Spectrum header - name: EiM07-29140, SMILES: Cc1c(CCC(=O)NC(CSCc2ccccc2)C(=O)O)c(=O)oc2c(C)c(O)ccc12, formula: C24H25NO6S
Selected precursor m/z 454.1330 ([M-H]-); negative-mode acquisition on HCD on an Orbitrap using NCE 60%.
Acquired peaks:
67.0182 21
84.0446 44
123.0264 999
149.0596 43
189.0542 183
201.0541 205
202.0617 84
215.0697 51
217.0856 26
286.1071 22
